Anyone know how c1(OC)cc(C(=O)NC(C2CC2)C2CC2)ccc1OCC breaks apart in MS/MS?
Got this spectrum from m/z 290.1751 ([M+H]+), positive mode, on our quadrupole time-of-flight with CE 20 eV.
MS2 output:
above 30% of base peak | 95.0858, 179.0709
5-30% | 93.0701, 151.0398, 290.1760
below 5% | 196.0973
Collision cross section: 174.6
